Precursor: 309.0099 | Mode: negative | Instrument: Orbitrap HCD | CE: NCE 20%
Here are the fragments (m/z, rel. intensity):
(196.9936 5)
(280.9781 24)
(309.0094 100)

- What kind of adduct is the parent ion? [M-H]-
- Top-ranked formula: C13H11ClN2O3S
- Can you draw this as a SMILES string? Cc1ccc(Cl)c2sc(NC(=O)C3=COCCO3)nc12
